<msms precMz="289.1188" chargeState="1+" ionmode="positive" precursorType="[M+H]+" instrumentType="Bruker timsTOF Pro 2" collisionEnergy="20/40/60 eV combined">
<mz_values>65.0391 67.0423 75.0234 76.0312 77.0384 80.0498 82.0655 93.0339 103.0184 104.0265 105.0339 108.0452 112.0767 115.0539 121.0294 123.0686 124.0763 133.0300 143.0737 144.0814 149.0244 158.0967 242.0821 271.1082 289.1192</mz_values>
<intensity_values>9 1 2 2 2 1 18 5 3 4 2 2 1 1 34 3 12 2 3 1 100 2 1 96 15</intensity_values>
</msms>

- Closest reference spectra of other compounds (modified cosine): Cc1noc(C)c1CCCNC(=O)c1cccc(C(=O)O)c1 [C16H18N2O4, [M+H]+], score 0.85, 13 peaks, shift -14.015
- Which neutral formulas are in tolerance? C8H16N8O2S (-0.6 ppm), C10H19F3N2O2S (-1.4 ppm), C15H16N2O4 (+1.8 ppm), C13H13FN6O (-6.8 ppm), C10H22FO6P (-7.9 ppm); 38 CHNOPSFCl formulas within 10 ppm
- Composition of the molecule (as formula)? C15H16N2O4
- Best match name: 3-{[2-(3,5-dimethyl-1,2-oxazol-4-yl)ethyl]carbamoyl}benzoic acid
- Enter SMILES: Cc1noc(C)c1CCNC(=O)c1cccc(C(=O)O)c1
